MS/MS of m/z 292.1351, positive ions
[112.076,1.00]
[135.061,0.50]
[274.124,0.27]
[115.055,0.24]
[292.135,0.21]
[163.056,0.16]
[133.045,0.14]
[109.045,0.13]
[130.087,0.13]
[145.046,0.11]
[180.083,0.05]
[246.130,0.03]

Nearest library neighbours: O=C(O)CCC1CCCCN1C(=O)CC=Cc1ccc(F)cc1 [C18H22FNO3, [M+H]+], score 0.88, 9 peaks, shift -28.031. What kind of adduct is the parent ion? [M+H]+. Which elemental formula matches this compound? C16H18FNO3. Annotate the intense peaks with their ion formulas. 274.124 C16H17FNO2+; 163.056 C10H8FO+; 135.061 C9H8F+; 133.045 C9H6F+; 130.087 C6H12NO2+; 115.055 C9H7+; 112.076 C6H10NO+; 109.045 C7H6F+. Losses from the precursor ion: H2O (water) to 274.124. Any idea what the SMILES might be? C1(C(=O)O)CCC(NC(=O)CC=Cc2ccc(F)cc2)C1. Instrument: Bruker timsTOF Pro 2. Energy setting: stepped 20/40/60 eV. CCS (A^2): 172.2.
